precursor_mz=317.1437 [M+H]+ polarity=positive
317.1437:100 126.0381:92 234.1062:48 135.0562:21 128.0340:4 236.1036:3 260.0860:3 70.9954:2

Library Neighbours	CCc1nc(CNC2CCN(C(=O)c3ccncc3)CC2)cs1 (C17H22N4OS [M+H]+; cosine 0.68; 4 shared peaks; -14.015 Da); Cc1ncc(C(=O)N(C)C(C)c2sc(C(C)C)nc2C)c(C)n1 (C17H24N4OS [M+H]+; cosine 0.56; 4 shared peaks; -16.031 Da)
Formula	C16H20N4OS
Fragments	234.1062 C12H16N3S+, 135.0562 C7H7N2O+, 126.0381 C6H8NS+
Name	6-{[(2-ethyl-1,3-thiazol-4-yl)methyl](methyl)amino}-N-(prop-2-en-1-yl)pyridine-3-carboxamide
Smiles	C=CCNC(=O)c1ccc(N(C)Cc2csc(CC)n2)nc1
Instrument	Bruker timsTOF Pro 2
Collision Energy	20 eV
Ccs	179.0
